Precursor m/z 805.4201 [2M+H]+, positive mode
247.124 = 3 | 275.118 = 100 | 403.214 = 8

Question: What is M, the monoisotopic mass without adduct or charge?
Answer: 402.2056
Question: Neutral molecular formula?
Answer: C24H26N4O2
Question: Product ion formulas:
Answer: 403.214 C24H27N4O2+; 275.118 C18H15N2O+
Question: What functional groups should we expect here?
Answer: amide, benzene ring, piperidine, pyrazole
Question: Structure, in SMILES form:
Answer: c1(-c2ccc(C)cc2C)nn(-c2ccccc2)cc1C(=O)N1CCC(C(N)=O)CC1
Question: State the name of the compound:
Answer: 1-[3-(2,4-dimethylphenyl)-1-phenyl-1H-pyrazole-4-carbonyl]piperidine-4-carboxamide
Question: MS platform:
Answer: Bruker timsTOF Pro 2
Question: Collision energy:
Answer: 60 eV
Question: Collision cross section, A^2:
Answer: 286.4
